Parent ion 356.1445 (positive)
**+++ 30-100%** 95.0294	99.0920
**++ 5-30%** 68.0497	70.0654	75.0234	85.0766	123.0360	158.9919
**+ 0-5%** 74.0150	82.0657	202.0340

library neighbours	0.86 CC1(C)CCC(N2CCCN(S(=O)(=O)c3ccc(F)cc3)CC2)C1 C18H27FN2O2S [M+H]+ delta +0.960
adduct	[M+H]+
candidate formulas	C16H22FN3O3S (+1.8 ppm), C15H24ClF2NO4 (+2.9 ppm), C8H21ClF3N7O3 (+7.2 ppm), C10H23Cl2N9O (-8.6 ppm); 72 CHNOPSFCl formulas within 10 ppm
formula	C16H22FN3O3S
name	N-cyclobutyl-4-(4-fluorobenzenesulfonyl)-1,4-diazepane-1-carboxamide
smiles	O=C(NC1CCC1)N1CCCN(S(=O)(=O)c2ccc(F)cc2)CC1
instrument	Bruker timsTOF Pro 2
collision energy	60 eV
ccs	177.2
